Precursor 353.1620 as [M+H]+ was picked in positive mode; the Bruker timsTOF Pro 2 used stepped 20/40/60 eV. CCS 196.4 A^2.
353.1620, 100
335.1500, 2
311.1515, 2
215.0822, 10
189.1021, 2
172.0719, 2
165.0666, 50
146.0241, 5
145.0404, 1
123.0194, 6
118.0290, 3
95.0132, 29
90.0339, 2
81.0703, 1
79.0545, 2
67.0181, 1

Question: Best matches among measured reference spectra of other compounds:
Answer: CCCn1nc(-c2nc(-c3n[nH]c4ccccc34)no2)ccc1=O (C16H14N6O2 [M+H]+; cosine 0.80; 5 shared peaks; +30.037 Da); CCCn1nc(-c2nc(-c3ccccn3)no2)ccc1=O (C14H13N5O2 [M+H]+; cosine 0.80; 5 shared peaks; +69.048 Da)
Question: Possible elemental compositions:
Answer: C17H25N2O4P (-1.3 ppm), C19H20N4O3 (+3.4 ppm), C11H21F5N4O3 (+3.8 ppm), C15H25FO8 (+3.9 ppm); 55 CHNOPSFCl formulas within 10 ppm
Question: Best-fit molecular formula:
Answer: C19H20N4O3
Question: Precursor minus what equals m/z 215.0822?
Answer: C7H10N2O
Question: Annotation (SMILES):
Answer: CCCn1nc(C(=O)Nc2cccc(-c3nc(C)c(C)o3)c2)ccc1=O
